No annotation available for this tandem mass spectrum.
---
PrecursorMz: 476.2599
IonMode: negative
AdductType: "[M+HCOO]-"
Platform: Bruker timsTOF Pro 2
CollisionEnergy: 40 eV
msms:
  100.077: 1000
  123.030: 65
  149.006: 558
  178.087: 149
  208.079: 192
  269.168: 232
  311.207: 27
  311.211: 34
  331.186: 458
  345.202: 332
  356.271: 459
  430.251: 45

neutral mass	431.2606
precursor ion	C25H38N3O4S-
fragments	331.186 C19H27N2OS-, 149.006 C8H5OS-, 100.077 C5H10NO-
formula	C24H37N3O2S
rdbe	8
groups	amide; tertiary amine; thioether; benzene ring; piperidine
smiles	CC(C)NC(=O)CSc1ccccc1C(=O)NCC1(N2CCCCC2)CCCCC1
